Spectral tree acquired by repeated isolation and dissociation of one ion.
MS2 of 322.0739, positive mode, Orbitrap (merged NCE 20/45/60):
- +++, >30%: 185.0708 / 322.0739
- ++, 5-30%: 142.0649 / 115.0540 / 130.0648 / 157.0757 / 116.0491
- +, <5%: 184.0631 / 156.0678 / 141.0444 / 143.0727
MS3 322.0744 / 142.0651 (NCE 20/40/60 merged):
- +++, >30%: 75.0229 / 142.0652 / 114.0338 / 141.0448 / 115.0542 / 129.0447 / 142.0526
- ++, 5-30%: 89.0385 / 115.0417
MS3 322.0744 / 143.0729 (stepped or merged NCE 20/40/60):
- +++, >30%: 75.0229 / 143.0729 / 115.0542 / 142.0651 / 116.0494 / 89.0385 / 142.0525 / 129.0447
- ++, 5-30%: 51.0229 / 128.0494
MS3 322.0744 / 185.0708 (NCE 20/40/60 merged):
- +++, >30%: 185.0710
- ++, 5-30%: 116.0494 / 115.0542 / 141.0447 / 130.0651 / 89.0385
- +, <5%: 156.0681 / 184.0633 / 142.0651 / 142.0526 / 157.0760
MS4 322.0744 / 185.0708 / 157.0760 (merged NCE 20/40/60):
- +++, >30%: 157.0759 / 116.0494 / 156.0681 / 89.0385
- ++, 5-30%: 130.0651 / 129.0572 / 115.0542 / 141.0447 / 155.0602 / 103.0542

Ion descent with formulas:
C18H13ClN3O+, minus C8H5ClN2O gives C10H8N+
C18H13ClN3O+, minus C8H4ClN2O gives C10H9N+
Adduct: [M+H]+
Formula: C18H12ClN3O
Smiles: Cc1cc(-c2nnc(-c3cccc(Cl)c3)o2)c2ccccc2n1
Name: 4-[5-(3-chlorophenyl)-1,3,4-oxadiazol-2-yl]-2-methylquinoline
